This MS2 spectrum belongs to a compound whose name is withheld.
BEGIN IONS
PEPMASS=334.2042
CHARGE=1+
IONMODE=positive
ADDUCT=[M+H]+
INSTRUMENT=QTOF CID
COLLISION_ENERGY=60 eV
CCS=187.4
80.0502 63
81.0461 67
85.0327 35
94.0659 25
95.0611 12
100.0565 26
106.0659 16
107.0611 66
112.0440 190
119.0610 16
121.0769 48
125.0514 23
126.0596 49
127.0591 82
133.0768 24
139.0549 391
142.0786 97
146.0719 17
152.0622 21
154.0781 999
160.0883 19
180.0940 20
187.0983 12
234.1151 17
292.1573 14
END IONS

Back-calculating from [M+H]+, 334.2042 - 1.0073 yields a neutral mass of 333.1969 Da.
19 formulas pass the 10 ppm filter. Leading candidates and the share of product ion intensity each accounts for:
C17H24FN5O +1.3 ppm, 95%
C20H23N5 +4.7 ppm, 78%
C17H27N5S -5.4 ppm, 78%
The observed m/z 112.0440 matches C5H5FN2+, which is contained in C17H24FN5O and absent from C20H23N5.
Top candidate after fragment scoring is C17H24FN5O at +1.3 ppm with RDBE 8.
Here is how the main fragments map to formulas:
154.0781 C7H9FN3+, loss of C10H16N2O
142.0786 C6H9FN3+, loss of C11H16N2O
126.0596 C6H7FN2+, loss of C11H18N3O
112.0440 C5H5FN2+, loss of C12H20N3O
Fragment-to-structure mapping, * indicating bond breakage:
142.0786 *N(*)c1ncnc(CC)c1F
126.0596 *c1ncnc(CC)c1F
112.0440 *Cc1ncnc(*)c1F
Compound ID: [(3S,4R)-1-(6-ethyl-5-fluoropyrimidin-4-yl)-4-[1-(propan-2-yl)-1H-pyrazol-4-yl]pyrrolidin-3-yl]methanol; molecular formula C17H24FN5O; SMILES CCc1ncnc(N2CC(CO)C(c3cnn(C(C)C)c3)C2)c1F
